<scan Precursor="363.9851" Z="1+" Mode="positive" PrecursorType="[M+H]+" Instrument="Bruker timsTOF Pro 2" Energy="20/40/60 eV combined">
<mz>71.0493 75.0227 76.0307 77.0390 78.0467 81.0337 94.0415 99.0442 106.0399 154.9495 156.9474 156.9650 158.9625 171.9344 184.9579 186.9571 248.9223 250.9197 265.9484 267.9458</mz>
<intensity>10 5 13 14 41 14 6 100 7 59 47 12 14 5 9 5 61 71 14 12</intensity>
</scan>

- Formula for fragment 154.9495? C6H4Br+
- Diagnostic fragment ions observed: 77.0390 = phenyl
- Anyone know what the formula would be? C12H14BrNO5S
- SMILES: COc1ccc(Br)cc1S(=O)(=O)NC1CC(C(=O)O)C1
